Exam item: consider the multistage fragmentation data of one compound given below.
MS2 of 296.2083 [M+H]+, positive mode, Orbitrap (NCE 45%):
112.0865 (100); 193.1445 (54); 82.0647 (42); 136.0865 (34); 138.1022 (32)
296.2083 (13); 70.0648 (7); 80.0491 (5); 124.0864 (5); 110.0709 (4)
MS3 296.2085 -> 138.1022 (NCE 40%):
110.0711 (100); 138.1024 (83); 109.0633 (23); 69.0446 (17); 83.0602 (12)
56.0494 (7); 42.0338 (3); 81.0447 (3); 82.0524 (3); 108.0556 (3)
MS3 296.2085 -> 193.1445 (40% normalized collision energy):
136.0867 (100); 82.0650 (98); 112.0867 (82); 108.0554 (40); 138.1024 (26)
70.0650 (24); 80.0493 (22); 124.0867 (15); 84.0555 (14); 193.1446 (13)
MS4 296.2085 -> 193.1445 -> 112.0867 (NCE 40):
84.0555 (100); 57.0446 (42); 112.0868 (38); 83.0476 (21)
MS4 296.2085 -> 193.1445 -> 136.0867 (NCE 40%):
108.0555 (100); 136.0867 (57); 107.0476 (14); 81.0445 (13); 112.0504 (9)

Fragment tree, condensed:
C14H26N5O2+ -(C7H14N2O2)-> C7H12N3+
C14H26N5O2+ -(C4H9NO2)-> C10H17N4+ -(C5H7N)-> C5H10N3+
C14H26N5O2+ -(C4H9NO2)-> C10H17N4+ -(C3H7N)-> C7H10N3+
What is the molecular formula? C14H25N5O2. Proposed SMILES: CCn1ccnc1N1CCN(CC(=O)NCCOC)CC1. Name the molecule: 2-(4-(1-ethyl-1H-imidazol-2-yl)piperazin-1-yl)-N-(2-methoxyethyl)acetamide.
